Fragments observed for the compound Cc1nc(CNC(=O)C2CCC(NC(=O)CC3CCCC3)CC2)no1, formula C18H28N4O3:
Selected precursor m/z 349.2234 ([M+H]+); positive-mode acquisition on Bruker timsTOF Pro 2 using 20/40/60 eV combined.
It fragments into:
strong (>30%): 126.0923 [C7H12NO+]
medium (5-30%): 349.2243 [C18H29N4O3+] 239.1511 [C11H19N4O2+] 221.1406 [C11H17N4O+] 81.0709 [C6H9+] 222.1290 236.1654 [C14H22NO2+] 83.0865 [C6H11+]
weak (<5%): 114.0670 [C4H8N3O+]
